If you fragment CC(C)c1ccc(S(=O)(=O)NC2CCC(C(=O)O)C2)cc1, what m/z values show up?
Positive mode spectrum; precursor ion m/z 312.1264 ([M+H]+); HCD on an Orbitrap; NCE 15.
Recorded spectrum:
strong (>30%): 294.116 183.047
medium (5-30%): 234.069 141.070
weak (<5%): 137.096 200.074
